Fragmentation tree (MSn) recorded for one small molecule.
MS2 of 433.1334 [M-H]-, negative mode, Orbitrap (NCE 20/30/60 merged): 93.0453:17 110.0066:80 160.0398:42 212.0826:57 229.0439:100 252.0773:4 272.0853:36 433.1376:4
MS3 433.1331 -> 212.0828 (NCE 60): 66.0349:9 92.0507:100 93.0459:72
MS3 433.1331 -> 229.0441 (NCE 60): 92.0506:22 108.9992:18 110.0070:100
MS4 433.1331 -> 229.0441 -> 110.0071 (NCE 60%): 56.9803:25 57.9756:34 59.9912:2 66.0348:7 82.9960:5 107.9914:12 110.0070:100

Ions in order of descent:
C23H21N4O3S- -(C11H12N2O2)-> C12H9N2OS- -(C7H5NO)-> C5H4NS-
Formula: C23H22N4O3S
Smiles: O=C(CNC(=O)c1ccccc1)NCCSc1ccc(C(=O)Nc2ccccc2)cn1
Name: N-PHENYL-6-({2-[2-(PHENYLFORMAMIDO)ACETAMIDO]ETHYL}SULFANYL)PYRIDINE-3-CARBOXAMIDE
